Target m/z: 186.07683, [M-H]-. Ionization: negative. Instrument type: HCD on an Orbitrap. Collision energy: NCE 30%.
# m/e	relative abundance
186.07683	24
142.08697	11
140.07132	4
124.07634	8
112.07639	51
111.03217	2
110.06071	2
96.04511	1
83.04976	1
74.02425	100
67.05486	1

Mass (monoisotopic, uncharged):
187.0845
Determine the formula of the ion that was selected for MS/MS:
C8H12NO4-
Interpreted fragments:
142.08697 C7H12NO2-, 112.07639 C6H10NO-, 74.02425 C2H4NO2-
Annotated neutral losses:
CO2 (carbon dioxide) to 142.08697
Neutral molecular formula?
C8H13NO4
Notes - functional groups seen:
carboxylic acid; amide
Proposed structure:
O=C(O)CNC(=O)C1CCOCC1
